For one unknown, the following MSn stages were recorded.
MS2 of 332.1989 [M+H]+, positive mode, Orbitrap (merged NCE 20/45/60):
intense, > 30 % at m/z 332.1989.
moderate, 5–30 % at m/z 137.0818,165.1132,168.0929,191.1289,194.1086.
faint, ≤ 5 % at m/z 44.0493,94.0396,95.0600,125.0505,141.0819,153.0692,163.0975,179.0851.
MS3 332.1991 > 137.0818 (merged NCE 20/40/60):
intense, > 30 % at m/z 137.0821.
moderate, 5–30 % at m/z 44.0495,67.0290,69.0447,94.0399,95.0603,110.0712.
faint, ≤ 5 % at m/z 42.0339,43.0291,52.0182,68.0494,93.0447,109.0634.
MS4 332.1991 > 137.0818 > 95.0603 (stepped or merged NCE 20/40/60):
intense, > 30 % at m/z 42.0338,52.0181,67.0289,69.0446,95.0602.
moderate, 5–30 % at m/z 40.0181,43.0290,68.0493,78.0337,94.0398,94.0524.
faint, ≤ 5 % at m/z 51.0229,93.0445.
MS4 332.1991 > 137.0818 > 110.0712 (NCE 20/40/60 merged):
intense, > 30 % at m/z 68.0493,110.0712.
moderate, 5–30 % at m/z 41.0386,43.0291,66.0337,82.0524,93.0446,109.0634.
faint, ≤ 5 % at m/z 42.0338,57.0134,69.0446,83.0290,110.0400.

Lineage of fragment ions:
C16H23FN7+ -(C10H14FN3)-> C6H9N4+ -(CH2N2)-> C5H7N2+
C16H23FN7+ -(C10H14FN3)-> C6H9N4+ -(CHN)-> C5H8N3+
formula	C16H22FN7
smiles	CCNc1nccc(N2CCN(c3ncnc(CC)c3F)CC2)n1
